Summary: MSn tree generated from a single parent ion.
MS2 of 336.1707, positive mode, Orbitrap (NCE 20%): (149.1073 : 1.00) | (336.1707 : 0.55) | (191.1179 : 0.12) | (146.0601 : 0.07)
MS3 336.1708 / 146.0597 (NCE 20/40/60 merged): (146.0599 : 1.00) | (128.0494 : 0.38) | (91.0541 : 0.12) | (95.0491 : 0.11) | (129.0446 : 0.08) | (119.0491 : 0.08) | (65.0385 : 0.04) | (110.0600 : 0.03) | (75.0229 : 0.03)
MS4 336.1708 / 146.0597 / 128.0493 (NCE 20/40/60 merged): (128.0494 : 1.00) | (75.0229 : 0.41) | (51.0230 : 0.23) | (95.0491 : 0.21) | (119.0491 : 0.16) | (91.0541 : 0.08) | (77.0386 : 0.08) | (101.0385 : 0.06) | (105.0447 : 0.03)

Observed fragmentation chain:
C20H22N3O2+, minus C11H14N2O gives C9H8NO+, minus H2O gives C9H6N+
Adduct: [M+H]+
Formula: C20H21N3O2
Smiles: O=C1CC(CC(=O)N(Cc2ccccn2)C2CC2)c2ccccc2N1
